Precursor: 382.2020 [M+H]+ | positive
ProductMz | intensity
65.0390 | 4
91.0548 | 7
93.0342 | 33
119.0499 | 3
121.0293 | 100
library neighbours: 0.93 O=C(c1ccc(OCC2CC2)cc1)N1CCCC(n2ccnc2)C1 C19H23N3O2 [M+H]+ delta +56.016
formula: C23H27NO4
diagnostic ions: 91.0548 = benzyl/tropylium
groups: amide, phenol, benzene ring, morpholine
name: 3-{4-[4-(cyclohexyloxy)benzoyl]morpholin-2-yl}phenol
smiles: O=C(c1ccc(OC2CCCCC2)cc1)N1CCOC(c2cccc(O)c2)C1
instrument: Bruker timsTOF Pro 2
collision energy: 60 eV
ccs: 203.0
